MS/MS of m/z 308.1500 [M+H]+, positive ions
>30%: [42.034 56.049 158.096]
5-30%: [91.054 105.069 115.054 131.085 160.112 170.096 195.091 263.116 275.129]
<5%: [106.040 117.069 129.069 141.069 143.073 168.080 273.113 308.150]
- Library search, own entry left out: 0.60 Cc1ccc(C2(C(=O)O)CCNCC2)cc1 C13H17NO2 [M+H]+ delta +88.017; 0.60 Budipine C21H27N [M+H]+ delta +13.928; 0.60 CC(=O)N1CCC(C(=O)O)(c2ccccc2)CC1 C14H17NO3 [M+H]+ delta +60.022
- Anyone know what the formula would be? C17H17N5O
- Assign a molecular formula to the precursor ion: C17H18N5O+
- Can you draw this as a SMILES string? c1ccc(C2(c3nc(-c4ccncn4)no3)CCNCC2)cc1
- Instrument: Orbitrap ID-X
- Energy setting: 45% (normalized)
